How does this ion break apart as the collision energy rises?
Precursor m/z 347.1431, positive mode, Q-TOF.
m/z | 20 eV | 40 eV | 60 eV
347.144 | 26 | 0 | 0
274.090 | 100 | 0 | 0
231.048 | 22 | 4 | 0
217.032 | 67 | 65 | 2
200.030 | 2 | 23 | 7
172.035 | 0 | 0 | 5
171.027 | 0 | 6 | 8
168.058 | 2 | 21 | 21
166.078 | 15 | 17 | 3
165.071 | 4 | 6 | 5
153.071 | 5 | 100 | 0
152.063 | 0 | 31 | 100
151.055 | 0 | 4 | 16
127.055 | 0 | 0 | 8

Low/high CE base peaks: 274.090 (C15H16NO2S+) / 152.063 (C12H8+).
- Which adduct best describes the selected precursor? [M+H]+
- Assign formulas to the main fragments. 274.090 C15H16NO2S+; 231.048 C13H11O2S+; 217.032 C12H9O2S+; 200.030 C12H8OS+; 153.071 C12H9+; 152.063 C12H8+; 151.055 C12H7+
- From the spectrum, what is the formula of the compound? C18H22N2O3S
- Tentative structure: c1ccc(-c2ccccc2S(=O)(=O)N(CC)CC(=O)NCC)cc1
